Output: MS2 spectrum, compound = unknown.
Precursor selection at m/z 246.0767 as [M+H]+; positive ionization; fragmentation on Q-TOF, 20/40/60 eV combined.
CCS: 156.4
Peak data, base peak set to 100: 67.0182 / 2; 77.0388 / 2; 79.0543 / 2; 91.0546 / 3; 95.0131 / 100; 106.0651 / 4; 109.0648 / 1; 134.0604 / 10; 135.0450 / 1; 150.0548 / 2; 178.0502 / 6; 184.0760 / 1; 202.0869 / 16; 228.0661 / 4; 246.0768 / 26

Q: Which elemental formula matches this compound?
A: C13H11NO4
Q: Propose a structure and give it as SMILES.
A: Cc1cc(NC(=O)c2ccoc2)ccc1C(=O)O
Q: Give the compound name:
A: 4-(furan-3-amido)-2-methylbenzoic acid
